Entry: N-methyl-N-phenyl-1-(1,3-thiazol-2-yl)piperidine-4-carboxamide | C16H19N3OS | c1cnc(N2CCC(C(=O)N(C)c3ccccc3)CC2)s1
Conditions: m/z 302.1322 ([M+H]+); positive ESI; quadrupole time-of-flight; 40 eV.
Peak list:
mz,intensity
195.0591,13
177.0484,4
167.0640,42
166.0559,5
165.0486,4
139.0327,23
134.0605,4
113.0172,100
CCS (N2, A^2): 171.6
